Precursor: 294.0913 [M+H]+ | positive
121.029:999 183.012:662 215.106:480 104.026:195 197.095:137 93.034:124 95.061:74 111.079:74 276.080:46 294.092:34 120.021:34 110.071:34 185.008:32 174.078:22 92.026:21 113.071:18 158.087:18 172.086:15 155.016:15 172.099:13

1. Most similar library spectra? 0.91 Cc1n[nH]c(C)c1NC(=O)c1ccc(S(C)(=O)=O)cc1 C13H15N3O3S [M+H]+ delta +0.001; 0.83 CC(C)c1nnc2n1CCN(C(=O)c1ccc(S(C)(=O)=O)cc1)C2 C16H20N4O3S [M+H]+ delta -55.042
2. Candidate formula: C13H15N3O3S
3. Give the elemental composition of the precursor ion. C13H16N3O3S+
4. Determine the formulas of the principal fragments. 276.080 C13H14N3O2S+; 215.106 C12H13N3O+; 197.095 C12H11N3+; 183.012 C8H7O3S+; 95.061 C5H7N2+
5. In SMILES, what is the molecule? Cc1nn(C)cc1NC(=O)c1ccc(S(C)(=O)=O)cc1
6. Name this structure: N-(1,3-dimethyl-1H-pyrazol-4-yl)-4-methanesulfonylbenzamide
7. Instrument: Bruker timsTOF Pro 2
8. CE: 40 eV
9. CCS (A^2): 178.8
